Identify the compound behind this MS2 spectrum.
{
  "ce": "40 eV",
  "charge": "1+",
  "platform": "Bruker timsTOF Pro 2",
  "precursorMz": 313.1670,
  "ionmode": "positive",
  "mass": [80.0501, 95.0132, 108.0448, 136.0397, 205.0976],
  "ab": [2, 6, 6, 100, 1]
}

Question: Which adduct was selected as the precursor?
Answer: [M+H]+
Question: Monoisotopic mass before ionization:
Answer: 312.1586
Question: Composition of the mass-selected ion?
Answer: C17H21N4O2+
Question: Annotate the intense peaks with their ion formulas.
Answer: 136.0397 C7H6NO2+, 108.0448 C6H6NO+
Question: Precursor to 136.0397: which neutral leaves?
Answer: C10H15N3
Question: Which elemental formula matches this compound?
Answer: C17H20N4O2
Question: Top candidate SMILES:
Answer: Cc1ccncc1N1CCN(C(=O)c2ccc(=O)n(C)c2)CC1
